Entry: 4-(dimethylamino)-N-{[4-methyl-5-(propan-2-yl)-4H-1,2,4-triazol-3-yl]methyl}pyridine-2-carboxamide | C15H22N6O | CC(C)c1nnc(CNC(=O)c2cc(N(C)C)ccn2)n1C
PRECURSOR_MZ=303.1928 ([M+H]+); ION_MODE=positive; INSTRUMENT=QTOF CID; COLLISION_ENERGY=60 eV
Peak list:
major (above 30% of base peak): 121.0764 [C7H9N2+]
moderate (5-30%): 79.0416 [C5H5N+] 80.0493 [C5H6N+] 81.0573 84.0808 92.0496 [C6H6N+] 93.0577 94.0652 95.0607 [C5H7N2+] 96.0811 106.0527 [C6H6N2+]
minor (below 5%): 104.0497 [C7H6N+]
CCS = 178.6
